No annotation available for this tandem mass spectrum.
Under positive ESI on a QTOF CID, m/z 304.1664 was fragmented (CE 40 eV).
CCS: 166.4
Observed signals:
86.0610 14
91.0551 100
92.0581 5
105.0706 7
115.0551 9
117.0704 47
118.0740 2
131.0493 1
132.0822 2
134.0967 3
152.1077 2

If [M+H]+ is correct, the neutral compound is 304.1664 - 1.0073 = 303.1591 Da.
Q: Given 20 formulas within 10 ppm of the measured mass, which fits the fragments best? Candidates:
C9H21N9OS +0.5 ppm, 95%
C16H21N3O3 +2.7 ppm, 100%
C10H22N7O2P +6.1 ppm, 96%
C9H18FN9O2 +7.8 ppm, 95%
Consensus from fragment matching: C16H21N3O3 (+2.7 ppm error, RDBE 8).
Breaking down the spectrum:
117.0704 C9H9+, loss of C7H13N3O3
115.0551 C9H7+, loss of C7H15N3O3
105.0706 C8H9+, loss of C8H13N3O3
91.0551 C7H7+, loss of C9H15N3O3; benzyl/tropylium
86.0610 C4H8NO+, loss of C12H14N2O2
Cleavage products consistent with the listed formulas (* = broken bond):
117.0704 *CC(*)Cc1ccccc1
115.0551 *CC(*)Cc1ccccc1
105.0706 *C(*)Cc1ccccc1
91.0551 *Cc1ccccc1
Correct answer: CCc1onc(C)c1NC(=O)NC(CO)Cc1ccccc1 with formula C16H21N3O3
